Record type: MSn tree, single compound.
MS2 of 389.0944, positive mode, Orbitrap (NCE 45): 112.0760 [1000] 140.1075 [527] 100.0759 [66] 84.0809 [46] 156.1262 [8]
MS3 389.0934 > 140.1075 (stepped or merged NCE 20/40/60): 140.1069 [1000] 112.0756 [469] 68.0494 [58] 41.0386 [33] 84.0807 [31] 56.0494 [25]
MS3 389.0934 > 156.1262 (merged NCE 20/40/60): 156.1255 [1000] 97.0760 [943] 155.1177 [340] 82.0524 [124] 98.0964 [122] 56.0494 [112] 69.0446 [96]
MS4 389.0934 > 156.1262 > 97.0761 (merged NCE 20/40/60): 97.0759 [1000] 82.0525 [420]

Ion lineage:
C16H22ClN2O5S+ -(C8H8ClNO4S)-> C8H14NO+
C16H22ClN2O5S+ -(C8H6ClO4S)-> C8H16N2O+ -(C3H7O)-> C5H9N2+
- Which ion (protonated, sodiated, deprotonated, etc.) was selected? [M+H]+
- Best-fit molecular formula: C16H21ClN2O5S
- SMILES: C1CC1(CNS(=O)(=O)c1cc(C(=O)O)cc(Cl)c1C)N1CCOCC1
- Annotated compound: 3-chloro-4-methyl-5-({[1-(morpholin-4-yl)cyclopropyl]methyl}sulfamoyl)benzoic acid
